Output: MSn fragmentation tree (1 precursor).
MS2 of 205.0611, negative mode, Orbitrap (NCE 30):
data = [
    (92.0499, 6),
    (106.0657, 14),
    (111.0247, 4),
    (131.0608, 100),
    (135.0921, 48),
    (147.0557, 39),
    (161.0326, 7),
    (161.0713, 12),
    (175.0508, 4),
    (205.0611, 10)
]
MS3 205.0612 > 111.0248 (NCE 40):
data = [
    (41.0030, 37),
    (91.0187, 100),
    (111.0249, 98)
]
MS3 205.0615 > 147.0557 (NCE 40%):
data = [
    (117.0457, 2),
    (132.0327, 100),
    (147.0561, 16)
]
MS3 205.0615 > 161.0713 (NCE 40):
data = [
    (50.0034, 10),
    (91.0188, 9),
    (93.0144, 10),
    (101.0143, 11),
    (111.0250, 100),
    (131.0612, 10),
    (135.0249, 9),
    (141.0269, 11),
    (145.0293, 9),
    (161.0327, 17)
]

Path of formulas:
C10H9N2O3- -(C2H2O2)-> C8H7N2O-
C10H9N2O3- -(CO2)-> C9H9N2O-
Anyone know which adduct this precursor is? [M-H]-. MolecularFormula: C10H10N2O3. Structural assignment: Cn1c(=O)n(CC(=O)O)c2ccccc21.
